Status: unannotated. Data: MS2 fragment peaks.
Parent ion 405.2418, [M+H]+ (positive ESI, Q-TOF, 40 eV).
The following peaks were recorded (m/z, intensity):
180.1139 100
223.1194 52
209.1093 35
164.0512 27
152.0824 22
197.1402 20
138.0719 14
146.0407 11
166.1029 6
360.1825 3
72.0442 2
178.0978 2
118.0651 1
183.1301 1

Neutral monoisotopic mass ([M+H]+): 405.2418 - 1.0073 = 404.2345 Da
A 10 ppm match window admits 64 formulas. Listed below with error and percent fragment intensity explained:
C17H30F2N6O3 -0.5 ppm, 87%
C20H29FN6O2 +2.3 ppm, 100%
C15H30ClFN10 +4.4 ppm, 87%
Consensus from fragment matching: C20H29FN6O2 (+2.3 ppm error, RDBE 9).
Product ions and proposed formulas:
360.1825 C18H23FN5O2+, loss of dimethylamine or ethylamine (C2H7N)
223.1194 C10H15N4O2+, loss of C10H15FN2
209.1093 C11H14FN2O+, loss of C9H16N4O
197.1402 C9H17N4O+, loss of C11H13FN2O
166.1029 C10H13FN+, loss of C10H17N5O2
164.0512 C9H7FNO+, loss of C11H23N5O
146.0407 C9H5FN+, loss of C11H25N5O2
138.0719 C8H9FN+, loss of C12H21N5O2
Pretty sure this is CN(C)C(CNC(=O)NCCCn1nc2n(c1=O)CCCC2)c1cccc(F)c1 - formula checks out as C20H29FN6O2.
Similar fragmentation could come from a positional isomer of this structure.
